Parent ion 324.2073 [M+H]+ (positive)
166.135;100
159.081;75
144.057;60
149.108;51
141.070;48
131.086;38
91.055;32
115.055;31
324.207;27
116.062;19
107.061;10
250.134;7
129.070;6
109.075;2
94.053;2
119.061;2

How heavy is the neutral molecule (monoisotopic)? 323.1998
Neutral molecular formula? C20H25N3O
Propose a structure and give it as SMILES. CC1C(C(=O)NC(c2ncccn2)C(C)(C)C)C1c1ccccc1
Which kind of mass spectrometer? Bruker timsTOF Pro 2
Which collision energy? stepped 20/40/60 eV
CCS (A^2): 185.4
